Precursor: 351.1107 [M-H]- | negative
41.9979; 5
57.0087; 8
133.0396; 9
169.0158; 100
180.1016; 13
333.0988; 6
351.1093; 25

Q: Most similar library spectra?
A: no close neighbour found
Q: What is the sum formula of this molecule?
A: C17H21ClN2O4
Q: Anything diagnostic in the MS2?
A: 41.9979 = cyanate
Q: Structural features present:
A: carboxylic acid, amide, benzene ring, aryl chloride
Q: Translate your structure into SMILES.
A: CC1(C(=O)O)CCC(C(=O)NNC(=O)c2ccccc2Cl)C1(C)C
Q: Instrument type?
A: Orbitrap ID-X
Q: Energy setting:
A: stepped or merged NCE 20/30/60
